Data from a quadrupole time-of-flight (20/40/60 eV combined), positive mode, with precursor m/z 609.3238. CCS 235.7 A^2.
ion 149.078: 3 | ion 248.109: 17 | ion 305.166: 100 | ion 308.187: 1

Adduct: [2M+H]+
Elemental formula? C17H21FN2O2
Q: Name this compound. 1-ethyl-4-[2-(3-fluorophenyl)pyrrolidine-1-carbonyl]pyrrolidin-2-one
Structural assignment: CCN1CC(C(=O)N2CCCC2c2cccc(F)c2)CC1=O
